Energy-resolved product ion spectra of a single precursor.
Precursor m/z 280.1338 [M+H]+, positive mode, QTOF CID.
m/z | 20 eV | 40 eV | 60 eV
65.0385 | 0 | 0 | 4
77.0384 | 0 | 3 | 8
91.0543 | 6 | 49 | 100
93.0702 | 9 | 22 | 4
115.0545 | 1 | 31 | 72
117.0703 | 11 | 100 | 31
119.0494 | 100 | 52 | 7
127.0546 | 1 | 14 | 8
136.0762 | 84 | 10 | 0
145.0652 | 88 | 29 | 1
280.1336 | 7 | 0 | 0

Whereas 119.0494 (C8H7O+) is the most intense fragment under gentle conditions, 91.0543 (C7H7+) prevails under harsh ones.
Fragments	145.0652 C10H9O+, 136.0762 C8H10NO+, 127.0546 C10H7+, 119.0494 C8H7O+, 117.0703 C9H9+, 115.0545 C9H7+, 93.0702 C7H9+, 91.0543 C7H7+
Formula	C18H17NO2
Smiles	o1c(CCNC(=O)c2ccccc2C)cc2ccccc12
